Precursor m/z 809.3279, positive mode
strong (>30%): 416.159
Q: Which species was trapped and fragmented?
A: [2M+Na]+
Q: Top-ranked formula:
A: C22H23N3O4
Q: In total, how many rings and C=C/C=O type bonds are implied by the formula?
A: 13
Q: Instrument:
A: Bruker timsTOF Pro 2
Q: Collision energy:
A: 20 eV
Q: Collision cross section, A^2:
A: 267.2
